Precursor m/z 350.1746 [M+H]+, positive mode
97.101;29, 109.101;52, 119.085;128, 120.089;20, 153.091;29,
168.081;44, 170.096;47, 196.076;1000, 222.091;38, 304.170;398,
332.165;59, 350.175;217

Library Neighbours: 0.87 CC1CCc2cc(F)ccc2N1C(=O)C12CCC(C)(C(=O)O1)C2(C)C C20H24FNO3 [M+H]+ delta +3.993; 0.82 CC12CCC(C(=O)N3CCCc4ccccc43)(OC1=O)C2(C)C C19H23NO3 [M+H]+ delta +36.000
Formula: C22H23NO3
Precursor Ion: C22H24NO3+
Fragments: 332.165 C22H22NO2+, 304.170 C21H22NO+, 222.091 C15H12NO+, 196.076 C13H10NO+, 170.096 C12H12N+, 168.081 C12H10N+, 119.085 C9H11+, 109.101 C8H13+
Smiles: CC12CCC(C(=O)N(c3ccccc3)c3ccccc3)(OC1=O)C2(C)C
Name: 4,7,7-trimethyl-3-oxo-N,N-diphenyl-2-oxabicyclo[2.2.1]heptane-1-carboxamide
Instrument: Orbitrap ID-X
Collision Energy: 20% (normalized)
